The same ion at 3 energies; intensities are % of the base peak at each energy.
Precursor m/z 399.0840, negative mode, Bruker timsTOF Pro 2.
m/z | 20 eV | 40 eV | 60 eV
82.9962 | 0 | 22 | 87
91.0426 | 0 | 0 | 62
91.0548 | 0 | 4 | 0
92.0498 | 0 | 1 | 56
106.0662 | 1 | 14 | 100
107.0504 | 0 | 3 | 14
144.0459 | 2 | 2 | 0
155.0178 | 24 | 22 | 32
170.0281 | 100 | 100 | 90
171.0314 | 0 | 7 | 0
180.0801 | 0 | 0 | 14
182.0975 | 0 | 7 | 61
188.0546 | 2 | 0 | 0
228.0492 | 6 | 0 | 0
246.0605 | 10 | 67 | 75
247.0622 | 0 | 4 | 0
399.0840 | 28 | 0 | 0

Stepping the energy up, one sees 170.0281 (C7H8NO2S-) lose its lead to 106.0662 (C7H8N-).
Precursor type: [M-H]-
Peak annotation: 246.0605 C13H12NO2S-, 170.0281 C7H8NO2S-, 155.0178 C7H7O2S-, 106.0662 C7H8N-, 92.0498 C6H6N-, 91.0426 C6H5N-, 82.9962 C4H3S-
Assigned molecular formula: C20H20N2O3S2
Give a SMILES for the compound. O=C(CN(c1ccccc1)S(=O)(=O)c1ccc(C)cc1)NCc1cccs1
